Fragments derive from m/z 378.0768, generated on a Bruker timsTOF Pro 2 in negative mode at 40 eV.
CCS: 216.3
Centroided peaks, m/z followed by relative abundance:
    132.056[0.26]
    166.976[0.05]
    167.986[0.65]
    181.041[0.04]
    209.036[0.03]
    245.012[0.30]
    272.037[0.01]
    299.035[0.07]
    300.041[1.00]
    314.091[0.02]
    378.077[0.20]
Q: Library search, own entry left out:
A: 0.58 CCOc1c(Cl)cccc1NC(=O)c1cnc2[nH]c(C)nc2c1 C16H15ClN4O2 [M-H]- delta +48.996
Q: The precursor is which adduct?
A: [M-H]-
Q: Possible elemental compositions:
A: C19H14ClN5O2 (+1.3 ppm), C17H18FN3O2S2 (+4.3 ppm), C14H22ClF4NS2 (+5.9 ppm), C12H19ClFN7S2 (+6.6 ppm); 140 CHNOPSFCl formulas within 10 ppm
Q: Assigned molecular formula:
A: C19H14ClN5O2
Q: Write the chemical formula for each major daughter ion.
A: 300.041 C14H9ClN4O2-; 245.012 C12H6ClN2O2-; 167.986 C7H3ClNO2-
Q: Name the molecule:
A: N-[3-chloro-4-(pyridin-4-yloxy)phenyl]-3-methyl-2H-pyrazolo[3,4-b]pyridine-5-carboxamide
Q: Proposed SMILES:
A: Cc1[nH]nc2ncc(C(=O)Nc3ccc(Oc4ccncc4)c(Cl)c3)cc12
